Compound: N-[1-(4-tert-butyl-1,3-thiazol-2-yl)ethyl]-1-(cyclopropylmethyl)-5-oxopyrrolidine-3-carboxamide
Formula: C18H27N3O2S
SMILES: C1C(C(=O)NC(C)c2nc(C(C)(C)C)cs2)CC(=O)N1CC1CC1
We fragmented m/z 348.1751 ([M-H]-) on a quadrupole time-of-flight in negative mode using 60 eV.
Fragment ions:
125.0311 [100] = C6H7NS-, 140.0545 [53] = C7H10NS-, 124.0231 [51] = C6H6NS-
